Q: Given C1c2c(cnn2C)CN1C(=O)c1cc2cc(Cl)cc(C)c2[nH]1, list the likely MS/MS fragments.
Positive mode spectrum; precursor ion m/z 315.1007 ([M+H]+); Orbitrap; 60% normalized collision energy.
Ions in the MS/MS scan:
Intense [> 30 %]: m/z 95.060 [C5H7N2+] 137.015 192.021 [C10H7ClNO+]
Moderate [5–30 %]: m/z 42.034 [C2H4N+] 56.049 68.049 80.049 [C5H6N+] 91.054 96.068 [C5H8N2+] 97.076 [C5H9N2+] 112.039 121.039 [C6H5N2O+] 124.087 [C6H10N3+] 135.092 150.066 [C7H8N3O+] 164.026 [C9H7ClN+] 179.013 [C9H6ClNO+] 182.037 203.082
